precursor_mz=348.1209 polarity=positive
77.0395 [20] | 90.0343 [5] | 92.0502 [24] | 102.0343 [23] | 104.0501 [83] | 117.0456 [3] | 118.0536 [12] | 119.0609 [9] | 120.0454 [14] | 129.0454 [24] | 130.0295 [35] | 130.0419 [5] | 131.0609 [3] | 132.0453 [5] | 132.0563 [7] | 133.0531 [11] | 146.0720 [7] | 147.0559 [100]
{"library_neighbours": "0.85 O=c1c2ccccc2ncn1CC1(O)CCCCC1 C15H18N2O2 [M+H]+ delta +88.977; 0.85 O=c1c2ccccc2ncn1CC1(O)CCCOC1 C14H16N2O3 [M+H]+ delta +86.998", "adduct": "[M+H]+", "formula": "C17H13N7O2", "smiles": "O=C(Cn1cnc2ccccc2c1=O)Nc1ccc(-n2cnnn2)cc1", "instrument": "Bruker timsTOF Pro 2", "collision_energy": "60 eV", "ccs": "192.8"}
